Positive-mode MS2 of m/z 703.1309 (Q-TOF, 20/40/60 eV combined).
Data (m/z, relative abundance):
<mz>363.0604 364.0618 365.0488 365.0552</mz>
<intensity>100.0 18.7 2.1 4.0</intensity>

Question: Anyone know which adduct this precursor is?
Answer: [2M+Na]+
Question: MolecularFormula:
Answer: C12H15F3N2O4S
